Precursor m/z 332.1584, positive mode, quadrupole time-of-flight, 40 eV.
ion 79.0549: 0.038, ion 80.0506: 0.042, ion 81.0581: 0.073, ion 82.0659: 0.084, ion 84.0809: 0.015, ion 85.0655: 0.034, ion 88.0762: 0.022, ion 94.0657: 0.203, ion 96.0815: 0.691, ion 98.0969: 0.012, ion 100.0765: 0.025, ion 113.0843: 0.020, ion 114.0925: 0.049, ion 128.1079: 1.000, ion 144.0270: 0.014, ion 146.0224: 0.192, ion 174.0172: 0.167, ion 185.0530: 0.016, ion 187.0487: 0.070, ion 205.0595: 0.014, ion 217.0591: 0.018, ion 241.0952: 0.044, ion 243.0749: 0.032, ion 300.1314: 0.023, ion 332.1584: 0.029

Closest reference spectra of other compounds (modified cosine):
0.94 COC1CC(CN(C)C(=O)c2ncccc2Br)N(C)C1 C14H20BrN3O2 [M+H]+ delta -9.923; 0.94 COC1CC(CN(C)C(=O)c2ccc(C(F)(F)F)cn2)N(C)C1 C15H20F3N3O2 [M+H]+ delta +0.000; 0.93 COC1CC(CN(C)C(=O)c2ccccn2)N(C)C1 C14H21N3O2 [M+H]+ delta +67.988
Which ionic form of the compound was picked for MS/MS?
[M+H]+
Formulas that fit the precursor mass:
C15H20F3N3O2 (+1.1 ppm), C15H23F2N3OS (-5.6 ppm), C8H17F4N9O (+5.8 ppm), C14H26N3O2PS (+8.4 ppm); 45 CHNOPSFCl formulas within 10 ppm
What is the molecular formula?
C15H20F3N3O2
Fragment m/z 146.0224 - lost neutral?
C9H18N2O2
Degrees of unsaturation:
6
What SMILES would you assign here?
COC1CC(CN(C)C(=O)c2ncccc2C(F)(F)F)N(C)C1
